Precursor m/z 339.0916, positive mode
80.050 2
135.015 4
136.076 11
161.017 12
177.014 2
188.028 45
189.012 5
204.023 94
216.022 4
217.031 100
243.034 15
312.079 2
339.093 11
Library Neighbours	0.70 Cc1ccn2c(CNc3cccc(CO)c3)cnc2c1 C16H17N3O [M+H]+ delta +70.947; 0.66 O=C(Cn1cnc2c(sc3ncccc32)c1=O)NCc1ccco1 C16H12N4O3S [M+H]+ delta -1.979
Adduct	[M+H]+
Neutral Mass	338.0837
Candidate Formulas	C17H14N4O2S (+1.7 ppm), C10H18ClF3N2O5 (-3.9 ppm), C11H22ClF2O5P (-5.4 ppm), C10H17F3O9 (+5.5 ppm), C14H18N4O2S2 (-8.3 ppm); 105 CHNOPSFCl formulas within 10 ppm
Formula	C17H14N4O2S
Precursor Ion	C17H15N4O2S+
Smiles	C1CCc2c(Cn3cnc4c(sc5ncccc54)c3=O)noc2C1
Instrument	Bruker timsTOF Pro 2
Collision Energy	40 eV
Ccs	185.2
